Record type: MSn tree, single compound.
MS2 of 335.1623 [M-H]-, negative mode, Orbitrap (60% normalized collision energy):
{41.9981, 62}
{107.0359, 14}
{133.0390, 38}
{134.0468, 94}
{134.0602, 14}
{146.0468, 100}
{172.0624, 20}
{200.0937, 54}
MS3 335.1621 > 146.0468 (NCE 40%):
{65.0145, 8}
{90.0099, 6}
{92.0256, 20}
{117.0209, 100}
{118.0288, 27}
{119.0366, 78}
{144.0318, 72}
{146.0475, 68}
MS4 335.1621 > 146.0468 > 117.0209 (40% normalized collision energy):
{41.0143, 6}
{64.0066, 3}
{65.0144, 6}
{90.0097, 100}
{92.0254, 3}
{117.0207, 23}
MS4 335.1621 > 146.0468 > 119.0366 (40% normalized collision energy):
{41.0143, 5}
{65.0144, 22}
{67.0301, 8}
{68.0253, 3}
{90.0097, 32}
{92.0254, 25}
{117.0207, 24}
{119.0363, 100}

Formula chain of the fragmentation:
C18H19N6O- -(C12H15NO)-> C6H4N5- -(CH3N)-> C5HN4-
C18H19N6O- -(C12H15NO)-> C6H4N5- -(CHN)-> C5H3N4-
- Which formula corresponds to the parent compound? C18H20N6O
- Give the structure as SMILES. Cc1ccccc1C(=O)NC1CCN(c2ncnc3nc[nH]c23)CC1
